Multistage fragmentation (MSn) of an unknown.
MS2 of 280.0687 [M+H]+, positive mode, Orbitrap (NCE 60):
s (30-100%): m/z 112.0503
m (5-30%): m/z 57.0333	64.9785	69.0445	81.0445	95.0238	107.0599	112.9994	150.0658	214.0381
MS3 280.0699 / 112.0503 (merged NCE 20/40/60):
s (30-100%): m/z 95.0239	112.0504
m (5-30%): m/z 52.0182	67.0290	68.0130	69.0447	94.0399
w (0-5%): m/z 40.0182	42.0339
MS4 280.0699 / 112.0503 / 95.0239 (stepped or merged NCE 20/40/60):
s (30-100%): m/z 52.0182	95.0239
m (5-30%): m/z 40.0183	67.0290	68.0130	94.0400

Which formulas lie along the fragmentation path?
C8H15N3O6P+, minus C4H9O5P gives C4H6N3O+, minus H3N gives C4H3N2O+
Formula: C8H14N3O6P
Class: Organoheterocyclic compounds > Diazines > Pyrimidines and pyrimidine derivatives
Smiles: Nc1ccn(CC(CO)OCP(=O)(O)O)c(=O)n1
Name: Cidofovir
